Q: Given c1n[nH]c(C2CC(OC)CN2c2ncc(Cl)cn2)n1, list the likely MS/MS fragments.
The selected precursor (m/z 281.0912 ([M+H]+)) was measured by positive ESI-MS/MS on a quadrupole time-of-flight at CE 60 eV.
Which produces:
180.033,0.53
154.018,1.00
153.022,0.28
142.018,0.14
130.018,0.07
127.007,0.09
120.056,0.20
119.049,0.07
118.053,0.22
112.991,0.53
85.980,0.21
78.034,0.11
